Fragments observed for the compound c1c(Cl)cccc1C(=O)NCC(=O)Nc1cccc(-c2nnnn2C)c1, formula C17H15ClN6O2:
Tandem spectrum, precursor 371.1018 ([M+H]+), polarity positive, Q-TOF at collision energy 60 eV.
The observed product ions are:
peaks <- data.frame(mz = c(74.0163, 75.0243, 92.0503, 111.0001, 118.0533, 119.0608, 133.0766, 138.9951, 145.0770, 159.0560),
  intensity = c(35, 81, 65, 999, 127, 94, 235, 981, 58, 46),
  label = c("C6H2+", "C6H3+", "C6H6N+", "C6H4Cl+", "C7H6N2+", "C7H7N2+", "C8H9N2+", "C7H4ClO+", NA, "C9H7N2O+"))
Ion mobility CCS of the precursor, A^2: 185.2
